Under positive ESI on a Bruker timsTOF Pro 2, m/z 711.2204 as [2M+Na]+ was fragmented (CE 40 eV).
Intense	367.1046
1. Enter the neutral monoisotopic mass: 344.1148
2. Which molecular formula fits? C16H16F4N2O2
3. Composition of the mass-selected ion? C32H32F8N4NaO4+
